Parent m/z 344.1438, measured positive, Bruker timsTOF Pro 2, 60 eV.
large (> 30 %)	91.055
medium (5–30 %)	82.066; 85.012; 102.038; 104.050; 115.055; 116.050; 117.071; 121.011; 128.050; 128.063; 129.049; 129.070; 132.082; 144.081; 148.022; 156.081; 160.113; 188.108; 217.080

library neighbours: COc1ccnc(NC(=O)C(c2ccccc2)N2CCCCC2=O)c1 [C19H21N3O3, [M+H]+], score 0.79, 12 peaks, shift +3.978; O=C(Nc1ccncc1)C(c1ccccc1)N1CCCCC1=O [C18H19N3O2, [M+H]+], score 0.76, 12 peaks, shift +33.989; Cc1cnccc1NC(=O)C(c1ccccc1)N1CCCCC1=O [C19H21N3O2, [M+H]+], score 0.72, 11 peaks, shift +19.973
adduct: [M+H]+
candidate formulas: C15H22FN3O3S (-0.2 ppm), C15H20ClF2N5 (-2.9 ppm), C18H21N3O2S (+3.1 ppm), C13H27FNO4PS (-5.0 ppm), C11H18FN9OS (+7.6 ppm); 57 CHNOPSFCl formulas within 10 ppm
formula: C18H21N3O2S
fragments: 217.080 C12H13N2S+, 188.108 C12H14NO+, 160.113 C11H14N+, 129.049 C5H9N2S+, 117.071 C9H9+, 116.050 C8H6N+, 91.055 C7H7+, 82.066 C5H8N+
smiles: CCc1ncsc1NC(=O)C(c1ccccc1)N1CCCCC1=O
